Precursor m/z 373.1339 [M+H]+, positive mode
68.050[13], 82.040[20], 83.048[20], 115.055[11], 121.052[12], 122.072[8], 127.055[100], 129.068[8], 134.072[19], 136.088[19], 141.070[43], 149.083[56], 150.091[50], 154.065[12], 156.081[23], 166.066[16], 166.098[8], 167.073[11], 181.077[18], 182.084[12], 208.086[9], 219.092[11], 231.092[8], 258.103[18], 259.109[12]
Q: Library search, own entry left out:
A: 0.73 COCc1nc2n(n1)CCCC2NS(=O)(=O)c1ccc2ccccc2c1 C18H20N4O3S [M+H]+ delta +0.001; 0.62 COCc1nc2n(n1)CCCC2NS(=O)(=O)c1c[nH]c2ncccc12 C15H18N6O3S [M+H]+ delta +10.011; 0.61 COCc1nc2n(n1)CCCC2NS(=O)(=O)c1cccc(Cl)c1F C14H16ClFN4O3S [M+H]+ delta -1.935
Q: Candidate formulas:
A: C18H20N4O3S (+2.7 ppm), C14H25FO8S (+3.2 ppm), C21H16F4N2 (+4.5 ppm), C11H22F5N2O4P (+7.8 ppm); 112 CHNOPSFCl formulas within 10 ppm
Q: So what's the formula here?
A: C18H20N4O3S
Q: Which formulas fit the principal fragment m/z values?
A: 149.083 C7H9N4+, 136.088 C7H10N3+, 134.072 C7H8N3+, 127.055 C10H7+, 82.040 C3H4N3+
Q: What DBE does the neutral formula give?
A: 11
Q: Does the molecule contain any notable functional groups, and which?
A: methoxy, sulfonamide, benzene ring
Q: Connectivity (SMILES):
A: COCc1nc2n(n1)CCCC2NS(=O)(=O)c1cccc2ccccc12
Q: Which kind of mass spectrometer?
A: Bruker timsTOF Pro 2
Q: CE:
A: 60 eV
Q: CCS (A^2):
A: 185.7
